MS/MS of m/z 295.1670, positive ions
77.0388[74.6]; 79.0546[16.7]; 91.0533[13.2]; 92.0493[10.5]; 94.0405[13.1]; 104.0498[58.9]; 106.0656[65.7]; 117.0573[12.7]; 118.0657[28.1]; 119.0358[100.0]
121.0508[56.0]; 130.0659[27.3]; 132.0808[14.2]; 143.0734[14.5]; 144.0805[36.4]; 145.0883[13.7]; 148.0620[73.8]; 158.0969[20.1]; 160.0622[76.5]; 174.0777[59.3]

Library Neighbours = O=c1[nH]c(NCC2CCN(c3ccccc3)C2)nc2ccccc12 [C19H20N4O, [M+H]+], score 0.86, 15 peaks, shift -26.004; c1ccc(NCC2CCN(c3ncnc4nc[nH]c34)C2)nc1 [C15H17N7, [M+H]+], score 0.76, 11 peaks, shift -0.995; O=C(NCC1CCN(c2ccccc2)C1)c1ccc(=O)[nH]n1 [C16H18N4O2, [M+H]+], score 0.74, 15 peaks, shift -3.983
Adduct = [M+H]+
Candidate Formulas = C16H18N6 (+1.5 ppm), C13H19FN6O (-2.4 ppm), C10H23ClN6O2 (+8.9 ppm); 21 CHNOPSFCl formulas within 10 ppm
Formula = C16H18N6
Smiles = c1ccc(N2CCC(CNc3ncnc4nc[nH]c34)C2)cc1
Instrument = Bruker timsTOF Pro 2
Collision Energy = 60 eV
Ccs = 165.3
